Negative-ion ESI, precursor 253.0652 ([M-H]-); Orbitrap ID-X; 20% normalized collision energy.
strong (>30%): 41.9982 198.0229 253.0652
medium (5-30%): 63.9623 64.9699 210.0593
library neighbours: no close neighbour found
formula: C11H14N2O3S
fragments: 210.0593 C10H12NO2S-, 198.0229 C8H8NO3S-, 64.9699 HO2S-, 63.9623 O2S-, 41.9982 CNO-
neutral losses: CHNO (isocyanic acid) to 210.0593
smiles: c1c(S(=O)(=O)NC2CC2)ccc(C)c1C(N)=O
